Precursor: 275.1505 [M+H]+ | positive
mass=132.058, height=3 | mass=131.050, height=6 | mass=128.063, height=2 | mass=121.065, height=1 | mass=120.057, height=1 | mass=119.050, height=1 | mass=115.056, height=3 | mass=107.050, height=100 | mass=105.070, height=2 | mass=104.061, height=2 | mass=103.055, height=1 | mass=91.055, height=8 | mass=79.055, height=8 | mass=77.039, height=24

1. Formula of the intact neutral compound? C14H18N4O2
2. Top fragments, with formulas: 131.050 C9H7O+, 107.050 C7H7O+, 91.055 C7H7+, 79.055 C6H7+, 77.039 C6H5+
3. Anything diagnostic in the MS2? 107.050 = hydroxybenzyl, 91.055 = benzyl/tropylium, 77.039 = phenyl
4. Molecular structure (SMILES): CC(Cc1ccc(O)cc1)N(C)C(=O)Cn1ccnn1
5. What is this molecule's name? N-[1-(4-hydroxyphenyl)propan-2-yl]-N-methyl-2-(1H-1,2,3-triazol-1-yl)acetamide
6. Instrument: Bruker timsTOF Pro 2
7. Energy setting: 60 eV
8. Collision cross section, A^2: 161.3
